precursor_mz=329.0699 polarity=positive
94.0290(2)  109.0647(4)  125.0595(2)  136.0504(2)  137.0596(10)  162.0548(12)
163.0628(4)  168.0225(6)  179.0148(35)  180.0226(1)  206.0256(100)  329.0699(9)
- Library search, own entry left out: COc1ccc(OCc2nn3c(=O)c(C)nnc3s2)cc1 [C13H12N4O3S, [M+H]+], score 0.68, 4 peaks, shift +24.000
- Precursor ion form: [M+H]+
- Which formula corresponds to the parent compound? C15H12N4O3S
- Main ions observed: 206.0256 C8H6N4OS+, 137.0596 C8H9O2+, 109.0647 C7H9O+
- Putative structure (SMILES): COc1cccc(OCc2nn3c(-c4ccco4)nnc3s2)c1
- MS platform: Orbitrap ID-X
- Energy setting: 30% (normalized)
